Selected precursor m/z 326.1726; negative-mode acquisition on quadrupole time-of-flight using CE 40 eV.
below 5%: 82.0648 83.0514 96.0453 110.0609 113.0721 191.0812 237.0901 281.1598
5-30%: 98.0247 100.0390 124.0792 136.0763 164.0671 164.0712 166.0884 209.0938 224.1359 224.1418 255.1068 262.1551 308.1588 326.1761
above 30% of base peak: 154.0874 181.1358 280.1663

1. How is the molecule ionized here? [M-H]-
2. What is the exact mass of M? 327.1794
3. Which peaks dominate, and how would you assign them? 280.1663 C14H22N3O3-, 181.1358 C10H17N2O-, 166.0884 C9H12NO2-, 154.0874 C8H12NO2-, 98.0247 C4H4NO2-
4. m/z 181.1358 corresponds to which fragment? C10H17N2O-
5. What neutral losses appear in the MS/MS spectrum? CH2O2 (formic acid (or H2O + CO)) to 280.1663
6. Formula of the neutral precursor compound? C15H25N3O5
7. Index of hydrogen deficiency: 5
8. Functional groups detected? carboxylic acid; amide; alcohol; urea; piperidine; pyrrolidine
9. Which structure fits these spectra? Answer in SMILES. CC(O)(CNC(=O)C1CCCN(C(=O)N2CCCC2)C1)C(=O)O
